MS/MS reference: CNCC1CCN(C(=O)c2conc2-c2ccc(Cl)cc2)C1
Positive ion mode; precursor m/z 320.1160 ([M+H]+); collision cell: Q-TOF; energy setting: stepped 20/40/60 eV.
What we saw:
75.0241 3 C6H3+
82.0663 4 C5H8N+
84.0820 9 C5H10N+
111.0005 23 C6H4Cl+
114.0349 4 C8H4N+
115.1240 14 C6H15N2+
123.0007 12
141.1030 5 C7H13N2O+
150.0113 42 C8H5ClN+
178.0062 68 C9H5ClNO+
180.0221 2 C9H7ClNO+
206.0010 27 C10H5ClNO2+
208.0168 5 C10H7ClNO2+
289.0747 3 C15H14ClN2O2+
302.1062 4 C16H17ClN3O+
320.1169 100 C16H19ClN3O2+
